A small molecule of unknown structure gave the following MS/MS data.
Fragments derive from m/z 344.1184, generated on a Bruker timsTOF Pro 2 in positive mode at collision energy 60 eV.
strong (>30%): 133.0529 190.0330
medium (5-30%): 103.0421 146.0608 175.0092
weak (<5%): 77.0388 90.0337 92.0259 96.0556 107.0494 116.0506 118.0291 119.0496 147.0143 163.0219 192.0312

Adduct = [M+H]+
Neutral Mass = 343.1103
Precursor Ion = C16H18N5O2S+
Fragments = 190.0330 C10H8NOS+, 147.0143 C8H5NS+, 77.0388 C6H5+
Diagnostic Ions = 77.0388 = phenyl
Formula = C16H17N5O2S
Rdbe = 11
Groups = amide, methoxy, benzene ring, thiazole
Smiles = COc1ccc(-c2ncc(C(=O)N(C)Cc3ncnn3C)s2)cc1
